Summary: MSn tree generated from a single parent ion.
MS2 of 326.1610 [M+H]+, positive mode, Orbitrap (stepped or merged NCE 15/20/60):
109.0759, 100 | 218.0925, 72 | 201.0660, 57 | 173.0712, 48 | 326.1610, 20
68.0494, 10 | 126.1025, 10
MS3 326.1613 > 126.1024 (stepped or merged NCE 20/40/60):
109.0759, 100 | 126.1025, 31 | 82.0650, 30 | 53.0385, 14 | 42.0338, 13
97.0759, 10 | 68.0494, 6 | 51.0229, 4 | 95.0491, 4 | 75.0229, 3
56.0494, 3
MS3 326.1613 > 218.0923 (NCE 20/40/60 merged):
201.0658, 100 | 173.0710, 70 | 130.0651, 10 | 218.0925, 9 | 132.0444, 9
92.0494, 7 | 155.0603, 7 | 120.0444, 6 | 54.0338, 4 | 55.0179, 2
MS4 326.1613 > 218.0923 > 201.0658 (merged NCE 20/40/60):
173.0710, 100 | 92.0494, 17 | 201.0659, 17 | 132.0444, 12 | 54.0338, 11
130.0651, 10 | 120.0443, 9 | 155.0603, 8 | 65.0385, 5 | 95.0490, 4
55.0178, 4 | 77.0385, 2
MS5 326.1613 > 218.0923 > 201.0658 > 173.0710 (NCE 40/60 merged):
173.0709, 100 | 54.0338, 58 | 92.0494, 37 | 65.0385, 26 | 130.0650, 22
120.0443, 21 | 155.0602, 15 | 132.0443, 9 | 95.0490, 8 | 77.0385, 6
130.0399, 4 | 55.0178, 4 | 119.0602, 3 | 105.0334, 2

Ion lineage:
C17H20N5O2+ -(C11H8N2O2)-> C6H12N3+
C17H20N5O2+ -(C6H8N2)-> C11H12N3O2+ -(H3N)-> C11H9N2O2+ -(CO)-> C10H9N2O+
1. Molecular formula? C17H19N5O2
2. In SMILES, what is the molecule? Cc1n[nH]c(C)c1CNC(=O)CCc1nc(=O)c2ccccc2[nH]1
